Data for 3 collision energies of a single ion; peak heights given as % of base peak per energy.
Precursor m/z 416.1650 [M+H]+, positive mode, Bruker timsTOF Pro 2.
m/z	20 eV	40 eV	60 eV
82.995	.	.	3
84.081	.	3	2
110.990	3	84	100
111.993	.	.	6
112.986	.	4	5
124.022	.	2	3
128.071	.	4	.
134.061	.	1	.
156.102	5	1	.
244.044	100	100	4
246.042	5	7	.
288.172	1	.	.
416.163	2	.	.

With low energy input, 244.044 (C13H10NO2S+) is the prominent product ion; with high energy input, 110.990 (C5H3OS+) is.
FRAGMENTS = 244.044 C13H10NO2S+, 110.990 C5H3OS+
FORMULA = C21H25N3O4S
SMILES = CCOC(=O)N1CCC(NC(=O)c2ccccc2N(C)C(=O)c2cccs2)CC1
